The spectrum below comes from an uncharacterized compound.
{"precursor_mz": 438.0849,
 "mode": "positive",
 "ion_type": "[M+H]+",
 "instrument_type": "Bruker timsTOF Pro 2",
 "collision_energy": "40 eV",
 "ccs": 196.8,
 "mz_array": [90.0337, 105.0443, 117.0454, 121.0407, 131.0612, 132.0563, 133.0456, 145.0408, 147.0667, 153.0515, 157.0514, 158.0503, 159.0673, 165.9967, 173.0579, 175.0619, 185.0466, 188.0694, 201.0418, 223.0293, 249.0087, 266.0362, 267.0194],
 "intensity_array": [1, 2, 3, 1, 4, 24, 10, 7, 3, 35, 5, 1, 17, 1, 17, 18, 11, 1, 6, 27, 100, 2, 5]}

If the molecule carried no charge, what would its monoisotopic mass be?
437.0769
What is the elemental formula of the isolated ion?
C18H15F3N5O3S+
Annotation, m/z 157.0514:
C8H5N4+
Q: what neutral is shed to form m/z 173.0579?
C9H7N5O3S
Neutral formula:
C18H14F3N5O3S
Substructures:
amide; sulfonamide; benzene ring; trifluoromethyl
Please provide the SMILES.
O=C(NCCc1ccc(C(F)(F)F)cc1)c1nc2n(n1)-c1ccccc1S(=O)(=O)N2
